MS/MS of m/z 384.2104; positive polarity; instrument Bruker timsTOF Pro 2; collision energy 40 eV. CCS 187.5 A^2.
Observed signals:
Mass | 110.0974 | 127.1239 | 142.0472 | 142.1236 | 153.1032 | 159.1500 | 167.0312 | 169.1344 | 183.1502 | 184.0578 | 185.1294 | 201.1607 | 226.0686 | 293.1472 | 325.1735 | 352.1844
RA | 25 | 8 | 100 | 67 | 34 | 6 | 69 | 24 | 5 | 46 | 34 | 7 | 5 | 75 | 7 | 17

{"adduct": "[M+H]+", "precursor_ion": "C19H28F2N3O3+", "fragments": "293.1472 C16H19F2N2O+; 184.0578 C9H8F2NO+; 167.0312 C9H5F2O+; 142.1236 C8H16NO+; 142.0472 C7H6F2N+", "formula": "C19H27F2N3O3", "groups": "amide; methoxy; secondary amine; benzene ring; piperidine; aryl fluoride", "smiles": "COCC1(CNC(=O)CC(NC(C)=O)c2c(F)cccc2F)CCNCC1"}
